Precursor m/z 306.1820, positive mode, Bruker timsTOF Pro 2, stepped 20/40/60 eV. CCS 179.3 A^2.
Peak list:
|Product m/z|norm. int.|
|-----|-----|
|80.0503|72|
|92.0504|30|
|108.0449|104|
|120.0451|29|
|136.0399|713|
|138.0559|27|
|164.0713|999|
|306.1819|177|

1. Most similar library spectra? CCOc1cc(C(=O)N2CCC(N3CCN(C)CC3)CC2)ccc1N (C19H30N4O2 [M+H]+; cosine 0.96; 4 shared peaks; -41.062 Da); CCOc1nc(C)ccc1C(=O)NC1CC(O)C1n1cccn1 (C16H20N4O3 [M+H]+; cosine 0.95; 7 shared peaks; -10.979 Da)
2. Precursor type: [M+H]+
3. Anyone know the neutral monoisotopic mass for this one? 305.1739
4. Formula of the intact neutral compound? C16H23N3O3
5. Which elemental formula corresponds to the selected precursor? C16H24N3O3+
6. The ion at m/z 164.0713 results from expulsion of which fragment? C7H14N2O
7. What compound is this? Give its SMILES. CCOc1nc(C)ccc1C(=O)N1CC2OCCN(C)C2C1
8. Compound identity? 3-[(4aS,7aR)-4-methyl-octahydropyrrolo[3,4-b][1,4]oxazine-6-carbonyl]-2-ethoxy-6-methylpyridine
